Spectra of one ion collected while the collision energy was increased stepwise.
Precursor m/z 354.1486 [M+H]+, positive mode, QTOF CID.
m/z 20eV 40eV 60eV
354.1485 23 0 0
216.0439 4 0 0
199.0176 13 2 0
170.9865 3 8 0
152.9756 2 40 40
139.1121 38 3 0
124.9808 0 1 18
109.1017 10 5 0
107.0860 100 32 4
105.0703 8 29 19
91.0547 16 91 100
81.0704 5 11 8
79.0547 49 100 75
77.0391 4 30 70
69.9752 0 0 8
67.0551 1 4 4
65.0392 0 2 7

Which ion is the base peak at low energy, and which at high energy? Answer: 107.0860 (C8H11+) and 91.0547 (C7H7+), respectively.
FRAGMENTS	152.9756 C5HN2O2S+; 139.1121 C9H15O+; 124.9808 C4HN2OS+; 107.0860 C8H11+; 105.0703 C8H9+; 91.0547 C7H7+; 81.0704 C6H9+; 79.0547 C6H7+
FORMULA	C16H23N3O4S
SMILES	CCOC(=O)Nc1scnc1C(=O)NC1C(C)C(OC)C12CCC2
